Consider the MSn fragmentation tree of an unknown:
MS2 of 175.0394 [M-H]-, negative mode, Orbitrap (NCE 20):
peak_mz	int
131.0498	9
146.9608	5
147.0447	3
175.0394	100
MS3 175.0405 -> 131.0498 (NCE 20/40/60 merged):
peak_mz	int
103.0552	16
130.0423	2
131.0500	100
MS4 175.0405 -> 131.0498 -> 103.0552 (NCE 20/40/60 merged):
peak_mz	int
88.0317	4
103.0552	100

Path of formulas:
C10H7O3- -(CO2)-> C9H7O- -(CO)-> C8H7-
FORMULA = C10H8O3
NAME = 6-Hydroxy-4-methylcoumarin
SMILES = Cc1cc(=O)oc2ccc(O)cc12
